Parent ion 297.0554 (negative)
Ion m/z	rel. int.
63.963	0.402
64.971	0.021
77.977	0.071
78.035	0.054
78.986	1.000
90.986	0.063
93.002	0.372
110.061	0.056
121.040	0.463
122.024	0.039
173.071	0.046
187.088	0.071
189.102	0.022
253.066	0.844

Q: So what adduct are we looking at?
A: [M-H]-
Q: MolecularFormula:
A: C12H14N2O5S
Q: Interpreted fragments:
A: 253.066 C11H13N2O3S-, 121.040 C6H5N2O-, 78.986 CH3O2S-
Q: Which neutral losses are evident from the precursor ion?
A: CO2 (carbon dioxide) to 253.066
Q: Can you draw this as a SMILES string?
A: N(C(=O)c1ccc(C(=O)O)nc1)C1CCCS(=O)(=O)C1
Q: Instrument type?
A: Bruker timsTOF Pro 2
Q: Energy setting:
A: 40 eV
Q: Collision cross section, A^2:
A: 165.8
